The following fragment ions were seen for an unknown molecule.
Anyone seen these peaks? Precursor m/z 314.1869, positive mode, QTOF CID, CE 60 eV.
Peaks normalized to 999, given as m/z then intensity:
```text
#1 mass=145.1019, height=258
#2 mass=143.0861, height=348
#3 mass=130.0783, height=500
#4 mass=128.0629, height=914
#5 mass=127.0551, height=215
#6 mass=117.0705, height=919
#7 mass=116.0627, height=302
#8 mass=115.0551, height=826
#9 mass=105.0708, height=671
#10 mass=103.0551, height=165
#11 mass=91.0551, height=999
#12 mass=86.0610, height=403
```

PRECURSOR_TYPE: [M+H]+. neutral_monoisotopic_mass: 313.1790. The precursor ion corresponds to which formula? C18H24N3O2+. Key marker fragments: 91.0551 = benzyl/tropylium. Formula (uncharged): C18H23N3O2. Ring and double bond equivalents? 9. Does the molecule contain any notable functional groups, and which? urea; benzene ring. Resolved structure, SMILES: c1(CC)onc(C)c1NC(=O)NCC1(C)Cc2ccccc2C1.
